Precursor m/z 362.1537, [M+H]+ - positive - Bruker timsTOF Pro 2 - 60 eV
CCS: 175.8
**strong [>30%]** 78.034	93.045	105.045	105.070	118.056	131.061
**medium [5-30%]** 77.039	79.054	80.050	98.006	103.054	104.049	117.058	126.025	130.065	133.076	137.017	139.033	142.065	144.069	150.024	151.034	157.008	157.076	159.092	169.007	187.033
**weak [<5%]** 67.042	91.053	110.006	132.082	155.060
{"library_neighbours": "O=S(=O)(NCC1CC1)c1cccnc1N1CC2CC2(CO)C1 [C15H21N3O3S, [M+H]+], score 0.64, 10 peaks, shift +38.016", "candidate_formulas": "C26H19NO (-0.7 ppm), C18H23N3O3S (+1.1 ppm), C14H23N3O8 (-5.8 ppm); 76 CHNOPSFCl formulas within 10 ppm", "formula": "C18H23N3O3S", "fragments": "131.061 C8H7N2+; 105.070 C8H9+; 105.045 C6H5N2+; 93.045 C5H5N2+; 78.034 C5H4N+", "smiles": "n1cccc(S(N)(=O)=O)c1N1CCC(OCCc2ccccc2)CC1"}
